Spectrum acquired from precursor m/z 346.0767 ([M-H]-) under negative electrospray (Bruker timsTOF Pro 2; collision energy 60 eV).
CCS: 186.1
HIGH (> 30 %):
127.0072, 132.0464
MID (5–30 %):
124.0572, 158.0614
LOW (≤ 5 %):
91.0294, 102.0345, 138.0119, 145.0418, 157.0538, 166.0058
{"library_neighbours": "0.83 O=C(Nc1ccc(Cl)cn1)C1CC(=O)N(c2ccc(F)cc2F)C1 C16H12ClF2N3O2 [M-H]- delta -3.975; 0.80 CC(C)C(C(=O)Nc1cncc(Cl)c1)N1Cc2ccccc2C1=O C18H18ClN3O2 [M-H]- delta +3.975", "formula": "C17H15ClFN3O2", "smiles": "Cc1ccc(N2CC(C(=O)Nc3ccc(Cl)cn3)CC2=O)c(F)c1", "name": "N-(5-chloropyridin-2-yl)-1-(2-fluoro-4-methylphenyl)-5-oxopyrrolidine-3-carboxamide"}
